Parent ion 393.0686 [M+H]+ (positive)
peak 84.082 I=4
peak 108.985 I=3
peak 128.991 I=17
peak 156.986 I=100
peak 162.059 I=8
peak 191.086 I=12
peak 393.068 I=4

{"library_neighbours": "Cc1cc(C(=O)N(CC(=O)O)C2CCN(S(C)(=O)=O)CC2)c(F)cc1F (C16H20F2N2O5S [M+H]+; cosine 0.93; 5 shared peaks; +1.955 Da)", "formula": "C15H18ClFN2O5S", "fragments": "162.059 C6H12NO2S+; 128.991 C6H3ClF+; 84.082 C5H10N+", "smiles": "C(=O)(c1ccc(F)cc1Cl)N(CC(=O)O)C1CCN(S(C)(=O)=O)CC1", "instrument": "Bruker timsTOF Pro 2", "collision_energy": "20/40/60 eV combined", "ccs": "181.1"}
